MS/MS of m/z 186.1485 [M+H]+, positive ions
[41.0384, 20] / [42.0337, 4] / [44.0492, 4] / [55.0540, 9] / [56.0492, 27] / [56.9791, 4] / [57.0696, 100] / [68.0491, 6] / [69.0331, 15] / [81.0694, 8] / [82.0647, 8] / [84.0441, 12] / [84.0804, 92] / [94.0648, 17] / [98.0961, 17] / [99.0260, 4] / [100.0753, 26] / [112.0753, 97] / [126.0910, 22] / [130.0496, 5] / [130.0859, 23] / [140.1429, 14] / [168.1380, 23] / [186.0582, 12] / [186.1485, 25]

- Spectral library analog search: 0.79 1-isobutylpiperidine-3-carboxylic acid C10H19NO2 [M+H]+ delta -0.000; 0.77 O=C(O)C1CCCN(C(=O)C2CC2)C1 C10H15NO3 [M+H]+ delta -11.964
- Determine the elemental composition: C10H19NO2
- MS2 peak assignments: 112.0753 C6H10NO+, 100.0753 C5H10NO+, 84.0804 C5H10N+, 57.0696 C4H9+, 56.0492 C3H6N+
- Notable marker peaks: 84.0804 = tetrahydropyridinium (piperidine type), 57.0696 = butyl cation
- What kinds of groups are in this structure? carboxylic acid, tertiary amine, piperidine
- Which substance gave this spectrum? 1-isobutylpiperidine-4-carboxylic acid
- Give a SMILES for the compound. CC(C)CN1CCC(C(=O)O)CC1
- Instrument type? Orbitrap ID-X
- Which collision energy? 45% (normalized)
